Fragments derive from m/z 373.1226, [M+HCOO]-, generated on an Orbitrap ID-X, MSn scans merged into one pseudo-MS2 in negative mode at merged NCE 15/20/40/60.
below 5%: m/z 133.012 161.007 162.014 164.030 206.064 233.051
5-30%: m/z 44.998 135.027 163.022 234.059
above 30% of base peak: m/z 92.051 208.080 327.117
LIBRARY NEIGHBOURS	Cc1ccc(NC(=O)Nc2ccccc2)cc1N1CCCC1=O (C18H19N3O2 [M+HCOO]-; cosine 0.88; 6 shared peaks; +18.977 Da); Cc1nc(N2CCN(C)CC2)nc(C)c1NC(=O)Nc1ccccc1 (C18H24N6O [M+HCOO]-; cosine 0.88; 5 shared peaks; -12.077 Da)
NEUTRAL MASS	328.1245
FORMULA	C18H20N2O2S
FRAGMENTS	327.117 C18H19N2O2S-; 234.059 C12H12NO2S-; 208.080 C11H14NOS-; 164.030 C9H8OS-; 163.022 C9H7OS-; 135.027 C8H7S-; 92.051 C6H6N-
NEUTRAL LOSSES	CH2O2 (formic acid from the adduct) to 327.117
SMILES	CN(C)C(=O)c1cc2c(s1)CCC(C(=O)Nc1ccccc1)C2
NAME	N2,N2-DIMETHYL-N5-PHENYL-4,5,6,7-TETRAHYDRO-1-BENZOTHIOPHENE-2,5-DICARBOXAMIDE
